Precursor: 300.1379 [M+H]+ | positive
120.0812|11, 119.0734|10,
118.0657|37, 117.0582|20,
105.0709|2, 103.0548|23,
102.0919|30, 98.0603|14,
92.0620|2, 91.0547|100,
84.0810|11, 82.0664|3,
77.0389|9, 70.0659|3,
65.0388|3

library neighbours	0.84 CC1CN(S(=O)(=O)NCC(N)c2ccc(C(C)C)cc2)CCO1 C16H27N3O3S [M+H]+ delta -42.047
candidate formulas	C13H21N3O3S (+0.9 ppm), C13H19ClFN5 (-2.3 ppm), C10H19F2N3O5 (+4.5 ppm), C11H26NO4PS (-4.7 ppm), C13H24ClF2NS (+6.7 ppm); 32 CHNOPSFCl formulas within 10 ppm
formula	C13H21N3O3S
smiles	CC1CN(S(=O)(=O)NCC(N)c2ccccc2)CCO1
instrument	Bruker timsTOF Pro 2
collision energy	60 eV
ccs	172.2
